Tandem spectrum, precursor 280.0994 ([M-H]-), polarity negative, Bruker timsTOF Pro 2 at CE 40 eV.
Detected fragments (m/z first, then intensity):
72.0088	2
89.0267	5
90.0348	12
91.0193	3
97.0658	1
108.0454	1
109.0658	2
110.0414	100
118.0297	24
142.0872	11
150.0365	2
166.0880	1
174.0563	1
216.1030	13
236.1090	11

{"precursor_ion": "C14H15FNO4-", "neutral_losses": "CO2 (carbon dioxide) to 236.1090", "formula": "C14H16FNO4", "smiles": "CC1CC(C)C(C(=O)Nc2cc(C(=O)O)ccc2F)O1", "name": "3-(3,5-dimethyloxolane-2-amido)-4-fluorobenzoic acid"}
